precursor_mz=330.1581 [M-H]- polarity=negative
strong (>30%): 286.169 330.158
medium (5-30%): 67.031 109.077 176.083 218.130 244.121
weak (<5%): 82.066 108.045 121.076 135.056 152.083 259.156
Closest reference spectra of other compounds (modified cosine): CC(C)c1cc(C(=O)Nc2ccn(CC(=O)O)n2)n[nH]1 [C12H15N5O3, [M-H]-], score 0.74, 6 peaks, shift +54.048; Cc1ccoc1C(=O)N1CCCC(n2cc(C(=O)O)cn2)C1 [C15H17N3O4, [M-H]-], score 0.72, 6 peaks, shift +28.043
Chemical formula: C16H21N5O3
Product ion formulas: 286.169 C15H20N5O-, 218.130 C12H16N3O-, 67.031 C3H3N2-
Number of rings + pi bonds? 9
What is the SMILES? CCCn1nccc1C(=O)N1CCC(n2cc(C(=O)O)cn2)CC1
Which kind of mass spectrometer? Bruker timsTOF Pro 2
Collision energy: 20 eV
CCS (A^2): 194.6
